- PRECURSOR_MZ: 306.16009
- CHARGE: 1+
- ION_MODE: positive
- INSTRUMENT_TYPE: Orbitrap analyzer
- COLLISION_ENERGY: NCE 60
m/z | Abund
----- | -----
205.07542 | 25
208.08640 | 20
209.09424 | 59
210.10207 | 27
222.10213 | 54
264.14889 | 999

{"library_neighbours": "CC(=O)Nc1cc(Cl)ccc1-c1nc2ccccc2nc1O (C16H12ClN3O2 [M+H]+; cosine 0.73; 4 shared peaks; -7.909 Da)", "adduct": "[M+H]+", "formula": "C19H19N3O", "neutral_losses": "C2H2O (ketene) to 264.14889", "smiles": "CC(=O)Nc1nc2c(c(-c3ccccc3)c1C#N)CCCCC2"}
